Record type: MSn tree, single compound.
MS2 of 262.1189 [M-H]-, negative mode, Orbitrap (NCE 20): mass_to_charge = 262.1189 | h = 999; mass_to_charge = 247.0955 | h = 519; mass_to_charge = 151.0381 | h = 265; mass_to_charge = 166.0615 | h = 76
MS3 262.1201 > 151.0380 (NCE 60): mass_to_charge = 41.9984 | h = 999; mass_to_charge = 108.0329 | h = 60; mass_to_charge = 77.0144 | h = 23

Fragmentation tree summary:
C13H16N3O3- -(C7H11O)-> C6H5N3O2-
Empirical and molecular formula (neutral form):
C13H17N3O3
Propose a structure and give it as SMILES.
COc1ncc(NC(=O)C2CC2(C)C)cc1C(N)=O
Which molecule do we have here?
5-[(1S)-2,2-dimethylcyclopropaneamido]-2-methoxypyridine-3-carboxamide
